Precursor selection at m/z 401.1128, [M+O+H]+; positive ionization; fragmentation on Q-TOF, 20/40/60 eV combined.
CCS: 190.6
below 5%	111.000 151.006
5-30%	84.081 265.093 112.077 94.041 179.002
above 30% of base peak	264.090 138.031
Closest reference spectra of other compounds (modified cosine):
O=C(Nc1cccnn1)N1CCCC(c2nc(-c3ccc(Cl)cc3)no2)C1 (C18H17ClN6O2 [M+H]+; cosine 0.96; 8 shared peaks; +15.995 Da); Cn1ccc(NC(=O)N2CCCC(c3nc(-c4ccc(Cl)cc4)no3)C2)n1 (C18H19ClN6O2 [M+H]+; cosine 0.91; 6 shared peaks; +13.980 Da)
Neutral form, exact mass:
384.1102
Formula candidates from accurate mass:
C18H17ClN6O2 (+1.2 ppm), C21H21O5P (-5.3 ppm), C10H22Cl2N10S (-5.4 ppm), C23H16F4O (-8.1 ppm), C11H24Cl2F2N4O4 (-9.5 ppm); 161 CHNOPSFCl formulas within 10 ppm
Which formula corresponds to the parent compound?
C18H17ClN6O2
Connectivity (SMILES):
O=C(Nc1ccncn1)N1CCCC(c2nc(-c3ccc(Cl)cc3)no2)C1
